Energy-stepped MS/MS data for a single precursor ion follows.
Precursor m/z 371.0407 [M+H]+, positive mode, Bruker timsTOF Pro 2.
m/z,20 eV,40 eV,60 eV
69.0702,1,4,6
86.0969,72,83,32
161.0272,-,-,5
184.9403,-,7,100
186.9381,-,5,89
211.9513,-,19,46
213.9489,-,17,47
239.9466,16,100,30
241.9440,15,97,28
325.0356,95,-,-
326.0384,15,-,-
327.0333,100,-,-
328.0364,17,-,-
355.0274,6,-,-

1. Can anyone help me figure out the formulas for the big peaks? 325.0356 C14H15BrFN2O+; 239.9466 C9H4BrFNO+; 211.9513 C8H4BrFN+; 86.0969 C5H12N+
2. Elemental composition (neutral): C15H16BrFN2O3
3. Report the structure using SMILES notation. CC(C)(C)C(NC(=O)c1cc2c(F)cc(Br)cc2[nH]1)C(=O)O
